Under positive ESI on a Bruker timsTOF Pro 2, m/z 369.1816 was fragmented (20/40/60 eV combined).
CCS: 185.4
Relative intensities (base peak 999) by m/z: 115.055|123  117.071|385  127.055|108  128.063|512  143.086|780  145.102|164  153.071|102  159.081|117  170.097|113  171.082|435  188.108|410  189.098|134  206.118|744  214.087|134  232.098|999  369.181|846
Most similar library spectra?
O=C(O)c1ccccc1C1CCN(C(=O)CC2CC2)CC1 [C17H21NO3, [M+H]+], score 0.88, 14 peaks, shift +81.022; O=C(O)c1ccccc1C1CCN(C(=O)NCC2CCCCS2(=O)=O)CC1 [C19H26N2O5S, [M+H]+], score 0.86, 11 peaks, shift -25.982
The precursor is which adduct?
[M+H]+
Candidate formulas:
C21H24N2O4 (+1.9 ppm), C11H22F2N8O4 (+3.0 ppm), C19H21FN6O (-4.8 ppm), C13H29ClN6O2S (-4.9 ppm); 69 CHNOPSFCl formulas within 10 ppm
Which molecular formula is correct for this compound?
C21H24N2O4
Note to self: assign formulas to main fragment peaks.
232.098 C13H14NO3+; 206.118 C12H16NO2+; 188.108 C12H14NO+; 171.082 C12H11O+; 145.102 C11H13+; 143.086 C11H11+; 128.063 C10H8+; 117.071 C9H9+
Which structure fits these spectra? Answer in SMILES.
c1ccc(O)cc1CCNC(=O)N1CCC(c2ccccc2C(=O)O)CC1
